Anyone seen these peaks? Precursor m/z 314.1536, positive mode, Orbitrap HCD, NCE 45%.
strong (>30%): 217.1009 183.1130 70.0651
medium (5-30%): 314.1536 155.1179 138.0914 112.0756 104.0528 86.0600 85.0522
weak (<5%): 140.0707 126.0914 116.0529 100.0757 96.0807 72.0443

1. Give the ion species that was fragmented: [M+H]+
2. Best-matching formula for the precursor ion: C14H24N3O3S+
3. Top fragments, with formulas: 217.1009 C9H17N2O2S+; 183.1130 C9H15N2O2+; 138.0914 C8H12NO+; 86.0600 C4H8NO+; 70.0651 C4H8N+
4. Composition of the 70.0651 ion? C4H8N+
5. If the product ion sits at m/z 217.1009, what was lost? C5H7NO
6. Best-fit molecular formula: C14H23N3O3S
7. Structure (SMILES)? C(=O)(C1CN(C2CCCNC2=O)CCO1)N1CCSCC1
